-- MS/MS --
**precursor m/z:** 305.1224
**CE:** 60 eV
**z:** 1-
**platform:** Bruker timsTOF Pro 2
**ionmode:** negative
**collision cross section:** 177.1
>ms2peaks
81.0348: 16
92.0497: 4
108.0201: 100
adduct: [M-H]-
candidate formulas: C15H16F2N4O (+1.5 ppm), C11H21F3O6 (+2.1 ppm), C10H19FN6O2S (+7.4 ppm), C10H22F3N2O3P (-7.6 ppm); 34 CHNOPSFCl formulas within 10 ppm
formula: C15H16F2N4O
fragments: 108.0201 C4H2N3O-, 92.0497 C6H6N-, 81.0348 C5H5O-
smiles: O=C(Nc1cnn(Cc2ccncc2)c1)C1CCC(F)(F)C1
